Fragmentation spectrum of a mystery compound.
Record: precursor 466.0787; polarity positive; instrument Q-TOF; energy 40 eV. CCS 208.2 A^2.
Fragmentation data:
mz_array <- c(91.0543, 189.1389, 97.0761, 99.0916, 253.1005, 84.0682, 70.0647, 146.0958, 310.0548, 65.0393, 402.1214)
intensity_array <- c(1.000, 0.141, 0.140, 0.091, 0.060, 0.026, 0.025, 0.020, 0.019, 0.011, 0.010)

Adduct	[M+H]+
Formula	C20H24BrN3O3S
Smiles	Cc1cc(Br)ccc1NC(=O)CN1CCN(S(=O)(=O)Cc2ccccc2)CC1
Name	N-(4-bromo-2-methylphenyl)-2-(4-phenylmethanesulfonylpiperazin-1-yl)acetamide
